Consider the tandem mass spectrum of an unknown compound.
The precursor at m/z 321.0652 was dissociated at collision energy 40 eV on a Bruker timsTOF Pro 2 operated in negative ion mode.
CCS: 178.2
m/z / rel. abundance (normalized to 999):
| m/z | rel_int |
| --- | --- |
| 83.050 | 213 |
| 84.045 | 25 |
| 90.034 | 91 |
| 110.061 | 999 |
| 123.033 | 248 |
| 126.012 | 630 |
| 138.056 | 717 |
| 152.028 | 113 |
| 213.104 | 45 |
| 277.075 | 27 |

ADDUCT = [M-H]-
NEUTRAL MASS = 322.0720
FORMULA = C15H15ClN2O4
SMILES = O=C1C(NC(=O)C2(C(=O)O)CC2)CCN1c1ccccc1Cl
